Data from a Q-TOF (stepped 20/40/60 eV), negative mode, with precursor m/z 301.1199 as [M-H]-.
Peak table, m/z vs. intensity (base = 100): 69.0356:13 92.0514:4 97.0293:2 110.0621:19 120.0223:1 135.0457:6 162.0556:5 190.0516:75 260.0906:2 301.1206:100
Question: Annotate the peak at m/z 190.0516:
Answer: C10H8NO3-
Question: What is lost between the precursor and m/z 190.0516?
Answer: C6H9NO
Question: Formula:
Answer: C16H18N2O4
Question: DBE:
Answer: 9
Question: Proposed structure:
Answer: COC(=O)c1ccc(CNC(=O)Cc2c(C)noc2C)cc1
